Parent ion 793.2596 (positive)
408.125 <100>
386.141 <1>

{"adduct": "[2M+Na]+", "neutral_mass": "385.1350", "formula": "C19H17F2N5O2", "rdbe": "13", "instrument": "Bruker timsTOF Pro 2", "collision_energy": "40 eV", "ccs": "264.8"}
